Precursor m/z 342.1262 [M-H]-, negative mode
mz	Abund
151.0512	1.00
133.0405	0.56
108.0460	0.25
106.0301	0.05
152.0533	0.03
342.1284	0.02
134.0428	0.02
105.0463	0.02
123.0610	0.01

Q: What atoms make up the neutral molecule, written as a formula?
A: C18H18FN3O3
Q: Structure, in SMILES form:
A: Cc1ccc(C(=O)NC2CC(=O)N(C)C2c2ccc(F)cc2)c(=O)[nH]1
Q: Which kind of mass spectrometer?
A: Bruker timsTOF Pro 2
Q: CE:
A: 40 eV
Q: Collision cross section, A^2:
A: 184.5
